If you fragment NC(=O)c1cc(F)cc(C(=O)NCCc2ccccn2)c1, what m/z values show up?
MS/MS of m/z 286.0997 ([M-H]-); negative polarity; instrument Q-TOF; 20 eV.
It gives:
> 30 %: 181.042 [C8H6FN2O2-],286.099 [C15H13FN3O2-]. 5–30 %: 92.050 [C6H6N-],138.036 [C7H5FNO-],193.039.
Collision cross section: 168.5
